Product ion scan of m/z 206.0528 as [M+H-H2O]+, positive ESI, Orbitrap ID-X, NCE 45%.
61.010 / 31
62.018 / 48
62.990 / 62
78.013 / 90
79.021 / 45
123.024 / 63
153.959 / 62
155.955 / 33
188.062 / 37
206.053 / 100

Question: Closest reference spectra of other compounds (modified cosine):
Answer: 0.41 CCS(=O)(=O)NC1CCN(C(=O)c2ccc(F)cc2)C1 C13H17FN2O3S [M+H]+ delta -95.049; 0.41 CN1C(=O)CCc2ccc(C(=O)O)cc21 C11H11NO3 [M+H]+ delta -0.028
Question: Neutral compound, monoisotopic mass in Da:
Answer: 223.0557
Question: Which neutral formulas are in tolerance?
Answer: C5H13N5OS2 (-0.3 ppm), C12H11ClFN (-1.4 ppm), C10H7F2N3O (+1.7 ppm), C7H8F3N3O2 (-3.5 ppm)
Question: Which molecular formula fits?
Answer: C10H7F2N3O
Question: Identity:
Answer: CRAC intermediate 1
Question: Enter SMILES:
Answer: O=C(Nc1ccn[nH]1)c1c(F)cccc1F
